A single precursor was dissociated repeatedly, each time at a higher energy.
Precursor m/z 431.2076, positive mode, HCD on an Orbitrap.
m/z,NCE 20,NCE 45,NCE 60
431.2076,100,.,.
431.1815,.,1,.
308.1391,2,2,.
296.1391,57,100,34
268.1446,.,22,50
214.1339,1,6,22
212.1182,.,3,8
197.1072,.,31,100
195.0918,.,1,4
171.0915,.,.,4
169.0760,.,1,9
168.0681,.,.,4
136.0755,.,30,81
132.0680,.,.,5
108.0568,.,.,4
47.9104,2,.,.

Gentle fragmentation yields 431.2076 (C25H27N4O3+) as the main ion, while stronger fragmentation makes 197.1072 (C13H13N2+) the main ion.
1. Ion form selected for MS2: [M+H]+
2. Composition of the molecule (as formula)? C25H26N4O3
3. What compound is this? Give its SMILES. n1c(C2CCN(C(=O)C3CC(=O)N(c4cccc(OC)c4)C3)CC2)ccc2cccnc12
